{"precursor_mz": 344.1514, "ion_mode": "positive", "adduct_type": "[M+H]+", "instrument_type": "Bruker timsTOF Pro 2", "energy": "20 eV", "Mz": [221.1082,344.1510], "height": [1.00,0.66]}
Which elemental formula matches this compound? C20H17N5O. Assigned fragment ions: 221.1082 C15H13N2+. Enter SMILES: Cn1c(C(NC(=O)c2cnccn2)c2ccccc2)nc2ccccc21.
